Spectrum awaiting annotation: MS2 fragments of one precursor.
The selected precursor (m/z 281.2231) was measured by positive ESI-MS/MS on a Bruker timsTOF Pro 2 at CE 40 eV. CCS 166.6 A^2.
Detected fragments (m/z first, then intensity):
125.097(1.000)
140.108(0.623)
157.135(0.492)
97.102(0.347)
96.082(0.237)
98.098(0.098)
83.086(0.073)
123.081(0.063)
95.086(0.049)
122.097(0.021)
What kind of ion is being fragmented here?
[M+H]+
State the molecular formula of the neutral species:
C16H28N2O2
Assigned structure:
CC1(C)C(C(=O)N2CCCC(CC(N)=O)CC2)C1(C)C
